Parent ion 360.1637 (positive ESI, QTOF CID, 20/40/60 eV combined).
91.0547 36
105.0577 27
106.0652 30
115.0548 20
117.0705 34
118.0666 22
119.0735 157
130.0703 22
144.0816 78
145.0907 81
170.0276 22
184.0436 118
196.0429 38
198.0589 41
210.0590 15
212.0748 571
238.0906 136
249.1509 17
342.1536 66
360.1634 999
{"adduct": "[M+H]+", "neutral_mass": "359.1555", "candidate_formulas": "C20H25NO3S (+2.5 ppm), C13H22FN7O2S (+6.8 ppm), C17H27ClFN3S (-9.5 ppm); 61 CHNOPSFCl formulas within 10 ppm", "formula": "C20H25NO3S", "diagnostic_ions": "91.0547 = benzyl/tropylium", "smiles": "CCS(=O)(=O)c1ccc(N2CCC(c3ccccc3)C(CO)C2)cc1"}
